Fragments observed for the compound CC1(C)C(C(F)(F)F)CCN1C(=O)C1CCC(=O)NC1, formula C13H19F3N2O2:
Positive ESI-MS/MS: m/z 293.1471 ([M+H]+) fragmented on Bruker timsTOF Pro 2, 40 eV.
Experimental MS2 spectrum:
{98.061, 41}
{109.045, 5}
{111.061, 23}
{128.088, 100}
{131.067, 16}
{148.094, 24}
{152.069, 46}
{168.100, 71}
{180.100, 11}
{204.101, 4}
{216.122, 5}
{218.115, 9}
{222.112, 10}
{236.125, 17}
{264.121, 12}
{293.148, 4}
Ion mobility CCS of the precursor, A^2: 163.2
